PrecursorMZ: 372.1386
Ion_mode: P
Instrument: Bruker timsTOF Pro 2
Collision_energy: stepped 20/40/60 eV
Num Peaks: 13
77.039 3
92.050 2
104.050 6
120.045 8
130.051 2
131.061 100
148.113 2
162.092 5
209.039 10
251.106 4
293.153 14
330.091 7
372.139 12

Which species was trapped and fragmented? [M+H]+. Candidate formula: C19H21N3O3S. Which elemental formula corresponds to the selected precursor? C19H22N3O3S+. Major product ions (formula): 330.091 C16H16N3O3S+, 293.153 C18H19N3O+, 131.061 C8H7N2+, 120.045 C7H6NO+, 104.050 C7H6N+. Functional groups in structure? amide; aniline nitrogen; nitrile; sulfonamide; benzene ring. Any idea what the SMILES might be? CC(C)N(C(=O)CN(c1cccc(C#N)c1)S(C)(=O)=O)c1ccccc1.
